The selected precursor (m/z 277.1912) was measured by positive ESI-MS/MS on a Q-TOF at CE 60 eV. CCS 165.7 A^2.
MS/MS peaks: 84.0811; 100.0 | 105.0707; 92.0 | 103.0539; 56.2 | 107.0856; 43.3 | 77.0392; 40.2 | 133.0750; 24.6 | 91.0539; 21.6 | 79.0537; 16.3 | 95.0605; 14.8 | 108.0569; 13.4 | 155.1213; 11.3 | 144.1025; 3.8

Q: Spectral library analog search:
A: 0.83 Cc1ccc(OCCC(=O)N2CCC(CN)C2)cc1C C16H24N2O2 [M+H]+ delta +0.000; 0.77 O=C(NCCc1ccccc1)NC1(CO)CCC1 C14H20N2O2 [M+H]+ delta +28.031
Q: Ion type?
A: [M+H]+
Q: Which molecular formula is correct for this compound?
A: C16H24N2O2
Q: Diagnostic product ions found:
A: 84.0811 = tetrahydropyridinium (piperidine type); 77.0392 = phenyl
Q: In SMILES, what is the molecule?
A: c1cc(C)c(C)cc1OCCC(=O)N1CCCC(N)C1
